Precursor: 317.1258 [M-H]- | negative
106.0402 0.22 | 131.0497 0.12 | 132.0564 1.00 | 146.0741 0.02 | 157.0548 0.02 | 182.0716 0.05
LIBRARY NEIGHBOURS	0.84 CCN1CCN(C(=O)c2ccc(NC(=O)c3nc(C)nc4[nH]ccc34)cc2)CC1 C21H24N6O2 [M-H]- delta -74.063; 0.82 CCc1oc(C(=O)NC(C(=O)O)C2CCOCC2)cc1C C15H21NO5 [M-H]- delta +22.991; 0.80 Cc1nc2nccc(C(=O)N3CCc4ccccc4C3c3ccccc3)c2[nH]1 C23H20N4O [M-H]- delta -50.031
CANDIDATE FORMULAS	C15H18N4O4 (+0.9 ppm), C10H21F3N4O2S (-2.1 ppm), C16H14N8 (-3.4 ppm), C10H24FN2O6P (-7.9 ppm), C15H19ClN6 (-9.1 ppm); 45 CHNOPSFCl formulas within 10 ppm
FORMULA	C15H18N4O4
FRAGMENTS	132.0564 C7H6N3-
GROUPS	carboxylic acid, amide, pyridine, pyrazole
NAME	2-(4-{3-methyl-2H-pyrazolo[3,4-b]pyridine-5-amido}oxan-4-yl)acetic acid
SMILES	Cc1[nH]nc2ncc(C(=O)NC3(CC(=O)O)CCOCC3)cc12
INSTRUMENT	Bruker timsTOF Pro 2
COLLISION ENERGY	60 eV
CCS	188.8
